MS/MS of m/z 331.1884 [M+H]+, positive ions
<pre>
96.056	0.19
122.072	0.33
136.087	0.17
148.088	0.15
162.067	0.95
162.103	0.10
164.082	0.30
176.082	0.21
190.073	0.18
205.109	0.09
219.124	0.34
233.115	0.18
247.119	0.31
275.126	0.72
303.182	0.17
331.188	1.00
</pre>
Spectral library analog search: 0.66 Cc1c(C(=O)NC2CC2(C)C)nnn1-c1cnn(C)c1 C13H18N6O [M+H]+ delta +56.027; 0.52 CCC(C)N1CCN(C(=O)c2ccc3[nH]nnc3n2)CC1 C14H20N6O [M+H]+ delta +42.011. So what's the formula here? C16H22N6O2. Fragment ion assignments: 275.126 C12H15N6O2+, 247.119 C12H15N4O2+, 233.115 C10H13N6O+, 219.124 C11H15N4O+, 205.109 C10H13N4O+, 190.073 C8H8N5O+, 176.082 C9H10N3O+. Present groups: amide, morpholine, pyrazole. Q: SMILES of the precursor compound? c1(C)c(C(=O)N2CCOCC2CC2CC2)nnn1-c1cnn(C)c1. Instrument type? Bruker timsTOF Pro 2. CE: 20 eV. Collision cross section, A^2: 262.0.
